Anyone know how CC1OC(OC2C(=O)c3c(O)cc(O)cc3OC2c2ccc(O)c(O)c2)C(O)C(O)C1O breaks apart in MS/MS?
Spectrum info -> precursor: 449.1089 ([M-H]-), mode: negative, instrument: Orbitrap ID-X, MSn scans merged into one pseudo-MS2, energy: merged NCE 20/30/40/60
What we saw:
-----
285.040 100
151.003 56
65.003 44
41.003 37
107.014 33
178.998 33
175.040 33
63.024 32
-----
